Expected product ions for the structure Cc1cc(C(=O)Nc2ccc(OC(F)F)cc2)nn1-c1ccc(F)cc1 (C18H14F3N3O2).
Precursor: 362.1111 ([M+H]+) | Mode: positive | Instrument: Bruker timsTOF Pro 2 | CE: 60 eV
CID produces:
95.0293: 0.08; 107.0295: 0.15; 133.0326: 0.07; 134.0404: 0.39; 148.0562: 0.18; 160.0438: 1.00; 174.0589: 0.08; 203.0621: 0.41
Collision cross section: 187.8
